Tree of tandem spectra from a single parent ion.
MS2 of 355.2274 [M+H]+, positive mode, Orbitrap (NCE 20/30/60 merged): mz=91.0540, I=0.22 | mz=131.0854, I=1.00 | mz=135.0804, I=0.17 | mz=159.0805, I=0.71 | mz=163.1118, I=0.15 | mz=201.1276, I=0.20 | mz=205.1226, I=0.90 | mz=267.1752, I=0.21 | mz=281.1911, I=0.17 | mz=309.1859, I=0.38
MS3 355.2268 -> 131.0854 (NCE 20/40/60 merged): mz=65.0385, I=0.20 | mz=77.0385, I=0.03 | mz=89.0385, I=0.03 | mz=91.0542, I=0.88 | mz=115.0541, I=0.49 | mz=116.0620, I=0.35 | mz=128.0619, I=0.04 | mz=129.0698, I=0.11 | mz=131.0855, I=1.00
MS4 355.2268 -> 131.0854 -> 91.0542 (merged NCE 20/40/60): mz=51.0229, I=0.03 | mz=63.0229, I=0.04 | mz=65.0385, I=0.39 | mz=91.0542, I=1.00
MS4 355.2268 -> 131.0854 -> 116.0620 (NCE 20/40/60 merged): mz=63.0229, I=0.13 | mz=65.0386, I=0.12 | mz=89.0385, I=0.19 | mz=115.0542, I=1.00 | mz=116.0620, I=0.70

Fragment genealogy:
C23H31O3+ -(C13H20O3)-> C10H11+ -(C3H4)-> C7H7+
C23H31O3+ -(C13H20O3)-> C10H11+ -(CH3)-> C9H8+
1. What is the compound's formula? C23H30O3
2. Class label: Lipids and lipid-like molecules > Prenol lipids > Retinoids
3. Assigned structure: CCOC(=O)C=C(C)C=CC=C(C)C=Cc1c(C)cc(OC)c(C)c1C
4. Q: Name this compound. etretinate
